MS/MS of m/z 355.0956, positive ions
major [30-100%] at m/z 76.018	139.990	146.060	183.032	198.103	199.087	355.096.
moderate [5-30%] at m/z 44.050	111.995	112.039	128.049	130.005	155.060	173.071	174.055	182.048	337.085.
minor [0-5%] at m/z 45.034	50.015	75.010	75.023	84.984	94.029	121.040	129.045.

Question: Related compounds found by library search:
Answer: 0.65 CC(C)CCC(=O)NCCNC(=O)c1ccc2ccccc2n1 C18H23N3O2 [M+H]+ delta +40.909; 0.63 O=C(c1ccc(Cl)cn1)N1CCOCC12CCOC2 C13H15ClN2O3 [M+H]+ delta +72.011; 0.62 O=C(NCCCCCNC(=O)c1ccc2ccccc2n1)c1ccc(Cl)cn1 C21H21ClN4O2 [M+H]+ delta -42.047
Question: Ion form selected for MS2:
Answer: [M+H]+
Question: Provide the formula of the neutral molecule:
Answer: C18H15ClN4O2
Question: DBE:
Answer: 13
Question: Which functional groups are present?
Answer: amide, benzene ring, pyridine, aryl chloride
Question: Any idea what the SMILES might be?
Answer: O=C(NCCNC(=O)c1cccnc1Cl)c1ccc2ccccc2n1
Question: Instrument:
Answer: Orbitrap ID-X, MSn scans merged into one pseudo-MS2
Question: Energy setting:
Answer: NCE 20/30/40/60 merged
